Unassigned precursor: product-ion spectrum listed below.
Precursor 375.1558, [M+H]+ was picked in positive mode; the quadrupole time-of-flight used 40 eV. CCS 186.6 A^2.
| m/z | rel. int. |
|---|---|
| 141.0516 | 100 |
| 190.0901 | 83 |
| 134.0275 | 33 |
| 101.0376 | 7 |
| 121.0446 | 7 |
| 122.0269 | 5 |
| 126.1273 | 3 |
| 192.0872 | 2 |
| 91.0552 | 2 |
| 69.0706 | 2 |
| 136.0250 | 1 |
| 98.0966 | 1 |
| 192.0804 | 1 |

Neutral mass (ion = [M+H]+): 375.1558 - 1.0073 = 374.1485 Da.
formula_candidates=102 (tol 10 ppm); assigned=C17H24F2N2O3S; error=+2.5 ppm; rdbe=6
Subformula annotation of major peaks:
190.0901 C8H16NO2S+, loss of C9H9F2NO
141.0516 C8H7F2+, loss of C9H18N2O3S
134.0275 C4H8NO2S+, loss of C13H17F2NO
121.0446 C8H6F+, loss of C9H19FN2O3S
101.0376 C8H5+, loss of C9H20F2N2O3S
Bond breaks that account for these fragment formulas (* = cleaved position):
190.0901 *C(CCCC)N1CCCS1(=O)=O
141.0516 *C(C)c1ccc(F)c(F)c1
134.0275 *C(*)N1CCCS1(=O)=O
It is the C17H24F2N2O3S compound drawn as CCCCC(C(=O)NC(C)c1ccc(F)c(F)c1)N1CCCS1(=O)=O.
